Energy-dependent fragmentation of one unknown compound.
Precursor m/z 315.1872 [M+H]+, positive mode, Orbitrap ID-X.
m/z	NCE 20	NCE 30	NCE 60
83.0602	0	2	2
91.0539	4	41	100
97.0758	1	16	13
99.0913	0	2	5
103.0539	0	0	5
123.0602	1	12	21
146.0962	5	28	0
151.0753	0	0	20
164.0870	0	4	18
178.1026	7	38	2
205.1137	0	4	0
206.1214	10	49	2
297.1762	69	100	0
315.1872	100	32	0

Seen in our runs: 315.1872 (C19H24FN2O+) tops the low-energy scan, 91.0539 (C7H7+) tops the high-energy scan.
FORMULA: C19H23FN2O
SMILES: OC(CN1CCN(Cc2ccccc2)CC1)c1ccc(F)cc1
